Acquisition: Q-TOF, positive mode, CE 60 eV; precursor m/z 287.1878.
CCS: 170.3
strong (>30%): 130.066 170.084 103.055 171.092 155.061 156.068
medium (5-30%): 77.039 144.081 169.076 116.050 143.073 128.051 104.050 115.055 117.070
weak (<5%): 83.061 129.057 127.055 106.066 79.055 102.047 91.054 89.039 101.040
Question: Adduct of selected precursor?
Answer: [M+H]+
Question: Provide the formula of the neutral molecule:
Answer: C16H22N4O
Question: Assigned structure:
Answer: c1cccc(C(NC(=O)NCC(C)C)c2nccn2C)c1
